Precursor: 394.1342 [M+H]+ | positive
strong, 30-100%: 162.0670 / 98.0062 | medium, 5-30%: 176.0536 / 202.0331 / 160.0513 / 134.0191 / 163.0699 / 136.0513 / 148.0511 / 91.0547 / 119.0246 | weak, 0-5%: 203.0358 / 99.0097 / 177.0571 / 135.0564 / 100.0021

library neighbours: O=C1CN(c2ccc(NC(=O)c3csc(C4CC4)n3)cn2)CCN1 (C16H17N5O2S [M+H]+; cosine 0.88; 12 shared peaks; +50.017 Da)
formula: C20H19N5O2S
fragments: 176.0536 C10H10NS+, 162.0670 C8H8N3O+, 98.0062 C4H4NS+
diagnostic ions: 91.0547 = benzyl/tropylium
name: 2-benzyl-N-[6-(3-oxopiperazin-1-yl)pyridin-3-yl]-1,3-thiazole-4-carboxamide
smiles: C1CNC(=O)CN1c1ccc(NC(=O)c2csc(Cc3ccccc3)n2)cn1
instrument: Bruker timsTOF Pro 2
collision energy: 60 eV
ccs: 208.0
